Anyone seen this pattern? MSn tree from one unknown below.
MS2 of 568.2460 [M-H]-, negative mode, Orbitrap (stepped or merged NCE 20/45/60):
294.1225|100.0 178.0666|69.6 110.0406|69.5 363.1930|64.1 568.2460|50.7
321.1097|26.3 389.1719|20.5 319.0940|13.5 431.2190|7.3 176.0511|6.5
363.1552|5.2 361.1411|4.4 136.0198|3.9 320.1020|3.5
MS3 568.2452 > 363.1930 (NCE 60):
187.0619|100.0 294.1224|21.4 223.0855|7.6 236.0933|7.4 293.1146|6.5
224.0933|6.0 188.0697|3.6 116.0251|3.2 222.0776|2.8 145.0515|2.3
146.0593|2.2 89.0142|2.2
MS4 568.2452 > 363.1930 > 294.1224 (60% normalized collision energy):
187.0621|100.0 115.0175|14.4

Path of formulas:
C31H31FN7O3- -(C11H8FNO2)-> C20H23N6O- -(C5H9)-> C15H14N6O-
{"formula": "C31H32FN7O3", "smiles": "CN(C)C(=O)c1cc2cnc(Nc3ccc(NC(=O)C4(C(=O)Nc5ccc(F)cc5)CC4)cc3)nc2n1C1CCCC1", "name": "CDK9-IN-8"}
